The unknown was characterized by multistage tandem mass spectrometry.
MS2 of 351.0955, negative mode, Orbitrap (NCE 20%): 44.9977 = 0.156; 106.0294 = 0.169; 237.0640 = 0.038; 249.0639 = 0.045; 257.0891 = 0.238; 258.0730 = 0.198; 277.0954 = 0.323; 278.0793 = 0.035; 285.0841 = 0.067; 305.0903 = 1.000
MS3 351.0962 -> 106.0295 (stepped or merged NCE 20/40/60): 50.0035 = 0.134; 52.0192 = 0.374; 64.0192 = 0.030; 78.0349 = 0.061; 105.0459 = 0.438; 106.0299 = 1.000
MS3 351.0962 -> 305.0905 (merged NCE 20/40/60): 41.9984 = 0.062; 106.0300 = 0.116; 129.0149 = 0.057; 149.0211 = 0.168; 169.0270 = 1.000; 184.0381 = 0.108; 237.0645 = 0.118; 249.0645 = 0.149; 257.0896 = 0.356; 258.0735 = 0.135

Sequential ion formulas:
C17H14F3N2O3- -(C11H10F3NO2)-> C6H4NO-
C17H14F3N2O3- -(CH2O2)-> C16H12F3N2O-
Question: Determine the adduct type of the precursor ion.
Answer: [M+HCOO]-
Question: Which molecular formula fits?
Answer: C16H13F3N2O
Question: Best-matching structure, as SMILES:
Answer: N#CC1(CC(=O)NCC#Cc2ccc(C(F)(F)F)cc2)CC1
